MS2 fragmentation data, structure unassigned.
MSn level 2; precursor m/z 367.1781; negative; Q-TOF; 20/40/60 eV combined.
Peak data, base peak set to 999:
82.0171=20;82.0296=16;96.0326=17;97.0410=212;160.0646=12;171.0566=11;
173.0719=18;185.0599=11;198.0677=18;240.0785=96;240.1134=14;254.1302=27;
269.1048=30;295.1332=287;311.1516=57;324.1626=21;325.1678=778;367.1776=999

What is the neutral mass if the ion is [M-H]-? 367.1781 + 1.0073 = 368.1854 Da.
Neutral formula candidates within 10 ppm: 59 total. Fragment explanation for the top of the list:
C13H24N10OS -0.4 ppm, 100%
C20H24N4O3 +1.5 ppm, 100%
C18H29N2O4P -3.0 ppm, 100%
Coverage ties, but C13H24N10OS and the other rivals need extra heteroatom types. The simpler C20H24N4O3 is right (+1.5 ppm; RDBE 11).
Fragments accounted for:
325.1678 C18H21N4O2-, loss of C2H2O
311.1516 C17H19N4O2-, loss of C3H4O
240.0785 C13H10N3O2-, loss of C7H13NO
97.0410 C4H5N2O-, loss of C16H18N2O2
Q: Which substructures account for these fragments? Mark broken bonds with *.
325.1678 *Cc1cc(NC(C)C(=O)Nc2cc(C)on2)ccc1N(*)CC1CC1
311.1516 *c1cc(NC(C)C(=O)Nc2cc(C)on2)ccc1N(*)CC1CC1
240.0785 *c1ccc(NC(C)C(=O)Nc2cc(C)on2)cc1*
97.0410 *Nc1cc(C)on1
It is 2-{[1-(cyclopropylmethyl)-2-oxo-1,2,3,4-tetrahydroquinolin-6-yl]amino}-N-(5-methyl-1,2-oxazol-3-yl)propanamide, C20H24N4O3; SMILES string Cc1cc(NC(=O)C(C)Nc2ccc3c(c2)CCC(=O)N3CC2CC2)no1.
